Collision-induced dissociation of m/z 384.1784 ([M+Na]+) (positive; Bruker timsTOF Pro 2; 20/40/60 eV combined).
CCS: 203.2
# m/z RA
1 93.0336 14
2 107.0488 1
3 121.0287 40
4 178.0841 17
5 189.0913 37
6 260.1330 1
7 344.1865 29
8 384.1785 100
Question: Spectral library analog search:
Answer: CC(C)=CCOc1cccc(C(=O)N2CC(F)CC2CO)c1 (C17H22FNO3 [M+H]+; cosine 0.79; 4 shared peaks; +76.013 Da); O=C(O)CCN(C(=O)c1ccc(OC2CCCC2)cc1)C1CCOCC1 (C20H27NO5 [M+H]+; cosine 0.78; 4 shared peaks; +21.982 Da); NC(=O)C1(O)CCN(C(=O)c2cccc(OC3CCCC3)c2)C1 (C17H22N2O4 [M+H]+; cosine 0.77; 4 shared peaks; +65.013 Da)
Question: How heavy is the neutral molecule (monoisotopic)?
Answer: 361.1889
Question: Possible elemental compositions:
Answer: C11H29F2N7S2 (-0.6 ppm), C20H27NO5 (+0.7 ppm), C17H28FNO6 (-2.5 ppm), C10H29Cl2N9O (+5.4 ppm); 45 CHNOPSFCl formulas within 10 ppm
Question: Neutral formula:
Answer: C20H27NO5
Question: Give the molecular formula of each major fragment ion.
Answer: 344.1865 C20H26NO4+; 189.0913 C12H13O2+; 178.0841 C8H13NNaO2+; 121.0287 C7H5O2+; 93.0336 C6H5O+
Question: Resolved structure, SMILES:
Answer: O=C(O)CCN(C(=O)c1cccc(OC2CCCC2)c1)C1CCOCC1
